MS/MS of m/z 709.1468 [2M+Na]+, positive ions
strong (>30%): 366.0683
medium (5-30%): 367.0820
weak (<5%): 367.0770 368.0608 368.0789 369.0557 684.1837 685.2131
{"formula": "C14H15F2N3O3S", "instrument": "Bruker timsTOF Pro 2", "collision_energy": "20 eV", "ccs": "238.4"}
